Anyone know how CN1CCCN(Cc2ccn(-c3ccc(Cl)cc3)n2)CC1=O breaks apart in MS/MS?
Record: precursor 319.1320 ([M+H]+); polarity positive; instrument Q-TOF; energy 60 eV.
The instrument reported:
strong (>30%): 110.9998 129.0577 150.0112 151.0185 155.0613 156.0688 191.0378
medium (5-30%): 75.0234 101.0390 102.0464 123.0005 128.0500 138.0112 139.0065 146.9853 164.0267
CCS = 173.0
